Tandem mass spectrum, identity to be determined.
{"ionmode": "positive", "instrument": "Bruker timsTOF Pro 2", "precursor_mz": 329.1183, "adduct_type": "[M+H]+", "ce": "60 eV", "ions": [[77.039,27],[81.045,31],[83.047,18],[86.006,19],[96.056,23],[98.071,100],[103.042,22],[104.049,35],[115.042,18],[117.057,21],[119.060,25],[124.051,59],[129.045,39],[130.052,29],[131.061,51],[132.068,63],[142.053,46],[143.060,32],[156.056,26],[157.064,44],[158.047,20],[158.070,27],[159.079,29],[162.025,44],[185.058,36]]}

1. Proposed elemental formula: C15H16N6OS
2. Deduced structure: CSc1cnn(-c2ccccc2)c1NC(=O)Nc1ccn(C)n1
